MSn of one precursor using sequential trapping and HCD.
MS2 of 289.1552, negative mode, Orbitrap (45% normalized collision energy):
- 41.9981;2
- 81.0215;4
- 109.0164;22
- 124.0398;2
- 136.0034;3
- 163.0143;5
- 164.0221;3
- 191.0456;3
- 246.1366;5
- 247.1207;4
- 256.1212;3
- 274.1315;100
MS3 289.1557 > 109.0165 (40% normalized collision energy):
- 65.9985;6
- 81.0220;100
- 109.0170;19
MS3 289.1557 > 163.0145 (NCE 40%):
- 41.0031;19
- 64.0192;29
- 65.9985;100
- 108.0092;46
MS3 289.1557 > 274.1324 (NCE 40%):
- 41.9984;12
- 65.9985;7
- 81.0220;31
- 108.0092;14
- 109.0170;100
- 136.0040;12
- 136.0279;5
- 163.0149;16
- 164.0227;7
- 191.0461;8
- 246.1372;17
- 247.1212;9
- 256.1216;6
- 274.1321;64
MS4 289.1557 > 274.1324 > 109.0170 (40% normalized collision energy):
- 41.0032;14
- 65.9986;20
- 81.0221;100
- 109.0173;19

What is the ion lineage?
C16H21N2O3- -(C11H18NO)-> C5H3NO2-
C16H21N2O3- -(C9H18)-> C7H3N2O3-
C16H21N2O3- -(CH3)-> C15H18N2O3- -(C10H15NO)-> C5H3NO2-
Q: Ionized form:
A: [M-H]-
Q: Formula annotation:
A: C16H22N2O3
Q: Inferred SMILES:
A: COc1c[nH]c(C(=O)NC2CC2C2CCCCC2)cc1=O
